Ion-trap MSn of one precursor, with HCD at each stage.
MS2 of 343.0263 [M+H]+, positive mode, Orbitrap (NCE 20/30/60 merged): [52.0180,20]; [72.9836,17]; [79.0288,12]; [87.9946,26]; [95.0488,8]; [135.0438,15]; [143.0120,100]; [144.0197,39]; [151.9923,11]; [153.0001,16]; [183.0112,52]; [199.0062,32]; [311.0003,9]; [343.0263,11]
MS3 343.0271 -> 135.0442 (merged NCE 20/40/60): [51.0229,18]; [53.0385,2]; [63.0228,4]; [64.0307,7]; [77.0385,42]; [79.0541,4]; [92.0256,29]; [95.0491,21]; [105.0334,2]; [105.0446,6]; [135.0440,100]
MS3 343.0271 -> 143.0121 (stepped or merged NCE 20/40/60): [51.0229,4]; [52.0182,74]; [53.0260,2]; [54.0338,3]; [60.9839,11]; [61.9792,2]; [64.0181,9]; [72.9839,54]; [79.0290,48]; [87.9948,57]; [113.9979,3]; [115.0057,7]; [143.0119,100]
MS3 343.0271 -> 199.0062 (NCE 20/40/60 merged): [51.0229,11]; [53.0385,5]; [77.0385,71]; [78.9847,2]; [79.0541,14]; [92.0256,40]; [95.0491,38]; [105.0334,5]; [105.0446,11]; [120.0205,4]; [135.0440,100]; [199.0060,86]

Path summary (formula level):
C12H12ClN4O4S+ -(C4H5ClN4O2S)-> C8H7O2+
C12H12ClN4O4S+ -(C4H5ClN4)-> C8H7O4S+
FORMULA	C12H11ClN4O4S
SMILES	COC(=O)c1ccccc1S(=O)(=O)NNc1ccc(Cl)nn1
